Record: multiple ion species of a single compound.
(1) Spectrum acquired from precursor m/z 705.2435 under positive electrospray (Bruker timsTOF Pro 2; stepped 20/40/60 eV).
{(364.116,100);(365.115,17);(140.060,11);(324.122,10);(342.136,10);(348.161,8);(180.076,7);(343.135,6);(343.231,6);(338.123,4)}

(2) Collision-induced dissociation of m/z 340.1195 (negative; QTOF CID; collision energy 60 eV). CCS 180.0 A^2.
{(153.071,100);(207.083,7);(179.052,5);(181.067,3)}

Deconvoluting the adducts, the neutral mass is 341.1271 from 705.2435 as [2M+Na]+; 341.1268 from 340.1195 as [M-H]-.
So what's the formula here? C19H19NO5. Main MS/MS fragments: from the [2M+Na]+ precursor, 364.116 C19H19NNaO5+, 324.122 C19H18NO4+. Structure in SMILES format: O=C(O)c1ccccc1-c1ccccc1C(=O)NCC1COCCO1.
